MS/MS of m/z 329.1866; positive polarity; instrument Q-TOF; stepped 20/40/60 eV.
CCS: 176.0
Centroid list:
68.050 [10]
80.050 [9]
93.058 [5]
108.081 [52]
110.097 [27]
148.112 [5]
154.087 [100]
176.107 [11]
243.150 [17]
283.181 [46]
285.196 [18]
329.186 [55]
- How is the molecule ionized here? [M+H]+
- Ion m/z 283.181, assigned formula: C18H23N2O+
- Anyone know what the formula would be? C19H24N2O3
- Total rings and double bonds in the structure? 9
- Which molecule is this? 1-cyclopropyl-5-(2,3,4,5-tetrahydro-1H-1-benzazepine-1-carbonyl)pyrrolidine-2-carboxylic acid
- Putative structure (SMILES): O=C(O)C1CCC(C(=O)N2CCCCc3ccccc32)N1C1CC1
